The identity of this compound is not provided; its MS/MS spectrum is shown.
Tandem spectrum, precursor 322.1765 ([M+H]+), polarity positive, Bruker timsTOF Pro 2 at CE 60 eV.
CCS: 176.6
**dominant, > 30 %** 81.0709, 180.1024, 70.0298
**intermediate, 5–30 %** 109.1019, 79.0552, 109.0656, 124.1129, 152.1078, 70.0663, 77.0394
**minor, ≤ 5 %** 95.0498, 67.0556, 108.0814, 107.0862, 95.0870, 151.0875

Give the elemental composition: C16H23N3O4
Best-matching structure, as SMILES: C1CCC(NC(=O)C(C)N2C(=O)C3CCCCC3C2=O)C(=O)N1
Putative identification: 2-(1,3-dioxo-octahydro-1H-isoindol-2-yl)-N-(2-oxopiperidin-3-yl)propanamide
